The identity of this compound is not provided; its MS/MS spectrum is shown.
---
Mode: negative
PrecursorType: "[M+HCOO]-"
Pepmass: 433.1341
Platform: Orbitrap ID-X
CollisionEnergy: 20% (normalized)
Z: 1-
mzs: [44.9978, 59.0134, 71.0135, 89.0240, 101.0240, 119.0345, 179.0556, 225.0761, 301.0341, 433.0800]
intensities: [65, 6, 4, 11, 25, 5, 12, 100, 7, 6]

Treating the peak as [M+HCOO]- leaves a neutral of 433.1341 - 44.9982 = 388.1359 Da.
Candidates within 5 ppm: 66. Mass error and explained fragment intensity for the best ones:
C16H19F3N4O4 +0.1 ppm, 97%
C14H16N10O4 +0.8 ppm, 97%
C18H25FO6S +0.8 ppm, 97%
C11H17FN10O5 -2.2 ppm, 97%
C17H24O10 -2.7 ppm, 97%
Parsimony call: C17H24O10 (-2.7 ppm, RDBE 6) beats C14H16N10O4, which covers the fragments equally but needs more heteroatom kinds.
Reading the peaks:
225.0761 C11H13O5-, loss of C7H12O7
179.0556 C6H11O6-, loss of C12H14O6
119.0345 C4H7O4-, loss of C14H18O8
101.0240 C4H5O3-, loss of C14H20O9
89.0240 C3H5O3-, loss of C15H20O9
59.0134 C2H3O2-, loss of C16H22O10; acetate or sugar cross-ring ion
44.9978 CHO2-, loss of C17H24O10
Q: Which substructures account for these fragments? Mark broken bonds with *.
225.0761 *OC1OC=C(C(=O)OC)C2C(=O)CC(C)C12
179.0556 *OC1OC(CO)C(O)C(O)C1O
119.0345 *OC(CO)C(O)C(*)O
101.0240 *OC=C(*)C(=O)OC
Identify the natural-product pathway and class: Terpenoids > Monoterpenoids > Iridoids monoterpenoids
It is Verbenalin, C17H24O10; SMILES string COC(=O)C1=COC(OC2OC(CO)C(O)C(O)C2O)C2C(C)CC(=O)C12.
